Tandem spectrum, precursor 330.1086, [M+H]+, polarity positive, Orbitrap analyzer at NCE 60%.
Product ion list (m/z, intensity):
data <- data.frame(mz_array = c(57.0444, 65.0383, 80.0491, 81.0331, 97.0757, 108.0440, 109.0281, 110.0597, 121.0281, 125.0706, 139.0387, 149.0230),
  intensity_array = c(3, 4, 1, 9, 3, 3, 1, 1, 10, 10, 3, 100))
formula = C16H15N3O5
fragments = 149.0230 C8H5O3+; 125.0706 C6H9N2O+; 121.0281 C7H5O2+; 81.0331 C5H5O+; 65.0383 C5H5+
smiles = CC(=NNC(=O)CNC(=O)c1ccc2c(c1)OCO2)c1ccco1
